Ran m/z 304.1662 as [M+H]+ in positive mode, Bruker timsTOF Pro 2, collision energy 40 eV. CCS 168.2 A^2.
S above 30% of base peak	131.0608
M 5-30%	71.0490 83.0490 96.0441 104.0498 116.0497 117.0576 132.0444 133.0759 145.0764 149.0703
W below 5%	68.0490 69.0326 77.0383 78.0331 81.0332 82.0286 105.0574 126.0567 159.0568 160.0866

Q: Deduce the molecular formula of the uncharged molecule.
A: C16H21N3O3
Q: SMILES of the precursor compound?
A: CCOCc1ccccc1-c1noc(C2OCCC2CN)n1
